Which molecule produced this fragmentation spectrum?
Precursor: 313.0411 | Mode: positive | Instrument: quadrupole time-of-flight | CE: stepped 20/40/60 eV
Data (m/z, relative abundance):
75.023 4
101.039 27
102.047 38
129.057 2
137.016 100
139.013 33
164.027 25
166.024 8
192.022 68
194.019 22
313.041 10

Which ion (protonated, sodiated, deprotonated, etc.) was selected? [M+H]+. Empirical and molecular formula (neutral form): C13H13ClN2O3S. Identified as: 2-{[2-(3-chlorophenyl)-1,3-oxazol-4-yl]methyl}-1lambda6,2-thiazolidine-1,1-dione. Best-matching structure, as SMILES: O=S1(=O)CCCN1Cc1coc(-c2cccc(Cl)c2)n1.
